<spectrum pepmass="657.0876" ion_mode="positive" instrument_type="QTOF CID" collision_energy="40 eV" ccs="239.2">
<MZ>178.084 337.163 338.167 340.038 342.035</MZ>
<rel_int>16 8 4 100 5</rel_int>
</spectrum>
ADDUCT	[2M+Na]+
FORMULA	C13H16ClNO4S
SMILES	O=C(O)CCN(CC1CCCO1)C(=O)c1ccc(Cl)s1
NAME	3-[1-(5-chlorothiophen-2-yl)-N-[(oxolan-2-yl)methyl]formamido]propanoic acid
